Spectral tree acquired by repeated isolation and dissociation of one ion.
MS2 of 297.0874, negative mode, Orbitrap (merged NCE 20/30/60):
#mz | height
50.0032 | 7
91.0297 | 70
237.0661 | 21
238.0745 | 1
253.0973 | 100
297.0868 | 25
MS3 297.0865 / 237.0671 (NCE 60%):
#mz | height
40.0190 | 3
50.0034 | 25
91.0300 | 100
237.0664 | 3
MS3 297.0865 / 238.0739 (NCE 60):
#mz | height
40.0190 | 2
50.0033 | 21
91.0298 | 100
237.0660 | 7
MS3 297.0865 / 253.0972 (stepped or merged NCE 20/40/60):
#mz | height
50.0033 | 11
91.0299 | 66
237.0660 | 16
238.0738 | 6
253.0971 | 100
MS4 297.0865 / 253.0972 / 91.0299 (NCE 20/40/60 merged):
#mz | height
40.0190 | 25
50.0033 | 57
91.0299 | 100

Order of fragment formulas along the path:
C16H13N2O4-, minus C2H4O2 gives C14H9N2O2-
C16H13N2O4-, minus C2H3O2 gives C14H10N2O2-
C16H13N2O4-, minus CO2 gives C15H13N2O2-
1. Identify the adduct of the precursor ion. [M-H]-
2. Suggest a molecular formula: C16H14N2O4
3. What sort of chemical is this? 1-benzopyrans
4. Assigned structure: O=C(O)c1cc2c(=O)c3cc(C(C)C)ccc3oc2nc1N
5. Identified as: amlexanox
